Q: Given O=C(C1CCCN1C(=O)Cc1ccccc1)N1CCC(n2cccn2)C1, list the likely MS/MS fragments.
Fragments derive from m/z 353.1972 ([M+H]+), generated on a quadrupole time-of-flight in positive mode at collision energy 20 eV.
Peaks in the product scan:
70.0657/137(C4H8N+) 138.1034/33(C7H12N3+) 188.1073/1000(C12H14NO+)
216.1022/732(C13H14NO2+) 235.1557/23(C12H19N4O+) 353.1975/119(C20H25N4O2+)
